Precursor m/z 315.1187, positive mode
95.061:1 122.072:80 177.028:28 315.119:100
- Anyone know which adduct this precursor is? [M+H]+
- Which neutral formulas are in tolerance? C9H14F4N6O2 (0.0 ppm), C12H24FO4PS (-0.9 ppm), C12H13F3N6O (+3.6 ppm); 53 CHNOPSFCl formulas within 10 ppm
- What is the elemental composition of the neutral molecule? C12H13F3N6O
- Structural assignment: Cn1nc(C(F)(F)F)cc1C(=O)NC1CCCn2ncnc21
- Instrument: Bruker timsTOF Pro 2
- Energy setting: 20/40/60 eV combined
- CCS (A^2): 173.0
